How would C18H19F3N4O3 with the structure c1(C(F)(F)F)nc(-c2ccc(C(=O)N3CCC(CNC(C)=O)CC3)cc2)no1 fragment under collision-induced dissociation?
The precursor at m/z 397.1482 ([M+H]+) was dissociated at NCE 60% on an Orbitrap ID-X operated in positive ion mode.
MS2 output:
241.0224[100]
231.0374[6]
211.0311[8]
185.0319[3]
183.0361[6]
165.0254[3]
163.0298[15]
158.0207[3]
155.0348[6]
146.0232[2]
144.0314[42]
136.0388[4]
135.0348[2]
118.0283[3]
116.0365[15]
108.0439[3]
98.0960[36]
90.0334[21]
75.0226[3]
68.9943[12]
